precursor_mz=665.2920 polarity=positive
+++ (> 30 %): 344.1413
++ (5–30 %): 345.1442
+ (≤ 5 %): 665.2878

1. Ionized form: [2M+Na]+
2. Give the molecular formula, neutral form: C16H23N3O2S
3. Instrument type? Bruker timsTOF Pro 2
4. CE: 20 eV
5. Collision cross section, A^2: 252.5
